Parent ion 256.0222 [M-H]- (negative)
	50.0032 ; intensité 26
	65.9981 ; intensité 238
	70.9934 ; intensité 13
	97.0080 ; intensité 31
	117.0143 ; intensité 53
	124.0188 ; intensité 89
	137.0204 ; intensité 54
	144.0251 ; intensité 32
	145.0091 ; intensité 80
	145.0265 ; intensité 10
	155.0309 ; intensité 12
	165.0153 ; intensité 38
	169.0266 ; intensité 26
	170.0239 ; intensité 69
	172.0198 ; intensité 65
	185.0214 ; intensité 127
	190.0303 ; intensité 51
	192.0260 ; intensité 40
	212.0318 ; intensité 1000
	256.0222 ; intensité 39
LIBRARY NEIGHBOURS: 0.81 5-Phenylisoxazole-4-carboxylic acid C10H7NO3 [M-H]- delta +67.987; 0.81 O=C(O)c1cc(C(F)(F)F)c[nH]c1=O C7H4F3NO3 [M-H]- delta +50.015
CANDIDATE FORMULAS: C9H8F5NS (-1.1 ppm), C11H6F3NO3 (-2.0 ppm), C7H12ClNO7 (-2.9 ppm), C7H13FNO4PS (+3.0 ppm), C6H12FN3O3S2 (-3.6 ppm); 15 CHNOPSFCl formulas within 5 ppm
FORMULA: C11H6F3NO3
FRAGMENTS: 212.0318 C10H5F3NO-, 124.0188 C9H2N-, 65.9981 C3NO-
SMILES: O=C(O)c1cnoc1-c1ccccc1C(F)(F)F
INSTRUMENT: Orbitrap ID-X
COLLISION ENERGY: stepped or merged NCE 15/20/60
